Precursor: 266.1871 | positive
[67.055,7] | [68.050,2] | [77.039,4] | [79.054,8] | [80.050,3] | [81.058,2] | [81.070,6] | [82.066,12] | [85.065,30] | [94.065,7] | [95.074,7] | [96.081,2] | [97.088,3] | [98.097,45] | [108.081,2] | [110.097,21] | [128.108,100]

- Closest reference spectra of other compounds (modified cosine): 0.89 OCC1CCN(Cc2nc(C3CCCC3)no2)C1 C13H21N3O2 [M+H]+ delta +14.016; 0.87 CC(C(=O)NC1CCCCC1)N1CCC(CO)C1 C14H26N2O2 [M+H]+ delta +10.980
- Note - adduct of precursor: [M+H]+
- Candidate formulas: C7H23N9S (+0.4 ppm), C14H23N3O2 (+3.0 ppm), C13H28ClNO2 (-3.9 ppm), C11H27N3O2S (-9.7 ppm); 8 CHNOPSFCl formulas within 10 ppm
- Neutral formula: C14H23N3O2
- What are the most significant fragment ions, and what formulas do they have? 128.108 C7H14NO+, 110.097 C7H12N+, 98.097 C6H12N+, 94.065 C6H8N+, 85.065 C5H9O+, 82.066 C5H8N+, 79.054 C6H7+, 67.055 C5H7+
- What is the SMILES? c1(C2CCCC2)noc(CN2CC(C)C(CO)C2)n1
- Instrument: Bruker timsTOF Pro 2
- CE: 60 eV
- CCS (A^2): 166.5
